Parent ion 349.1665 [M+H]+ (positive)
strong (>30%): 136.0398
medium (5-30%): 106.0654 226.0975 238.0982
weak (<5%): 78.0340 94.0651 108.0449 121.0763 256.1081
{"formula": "C20H20N4O2", "rdbe": "13", "smiles": "Cc1ccc(C(=O)Nc2ccccc2NCCc2ccccn2)c(=O)[nH]1", "instrument": "Bruker timsTOF Pro 2", "collision_energy": "40 eV", "ccs": "182.5"}
